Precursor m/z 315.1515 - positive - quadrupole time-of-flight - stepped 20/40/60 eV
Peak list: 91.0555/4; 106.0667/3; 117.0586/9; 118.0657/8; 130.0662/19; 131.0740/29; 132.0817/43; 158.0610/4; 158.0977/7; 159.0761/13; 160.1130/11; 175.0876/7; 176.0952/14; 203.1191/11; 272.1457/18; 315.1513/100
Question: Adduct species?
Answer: [M+H]+
Question: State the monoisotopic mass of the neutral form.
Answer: 314.1431
Question: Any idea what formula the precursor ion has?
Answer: C18H20FN2O2+
Question: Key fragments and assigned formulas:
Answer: 272.1457 C17H19FNO+; 118.0657 C8H8N+
Question: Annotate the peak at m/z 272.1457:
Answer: C17H19FNO+
Question: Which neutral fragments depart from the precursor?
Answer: CHNO (isocyanic acid) to 272.1457
Question: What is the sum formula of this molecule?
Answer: C18H19FN2O2
Question: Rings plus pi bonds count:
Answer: 10
Question: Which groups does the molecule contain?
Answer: amide; aniline nitrogen; benzene ring; aryl fluoride
Question: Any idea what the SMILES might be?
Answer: NC(=O)c1cccc2c1CCCN2CCOc1ccccc1F
